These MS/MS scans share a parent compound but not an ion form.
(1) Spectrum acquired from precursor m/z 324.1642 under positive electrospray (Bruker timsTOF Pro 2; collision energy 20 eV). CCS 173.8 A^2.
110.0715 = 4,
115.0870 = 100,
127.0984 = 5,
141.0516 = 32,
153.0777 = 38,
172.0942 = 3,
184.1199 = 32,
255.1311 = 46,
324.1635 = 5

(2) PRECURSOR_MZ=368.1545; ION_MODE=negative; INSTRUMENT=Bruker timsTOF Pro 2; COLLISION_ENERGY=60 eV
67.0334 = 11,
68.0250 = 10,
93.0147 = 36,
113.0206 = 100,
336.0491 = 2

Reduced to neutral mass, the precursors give 323.1569 from 324.1642 as [M+H]+, 323.1563 from 368.1545 as [M+HCOO]-.
Which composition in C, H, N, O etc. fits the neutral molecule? C15H19F2N5O
Note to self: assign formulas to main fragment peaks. from the [M+H]+ precursor, 255.1311 C13H17F2N2O+, 184.1199 C7H14N5O+, 153.0777 C6H9N4O+, 141.0516 C8H7F2+, 115.0870 C5H11N2O+
Canonical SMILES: CC(c1ccc(F)c(F)c1)N(C)C(=O)NCCCn1cncn1
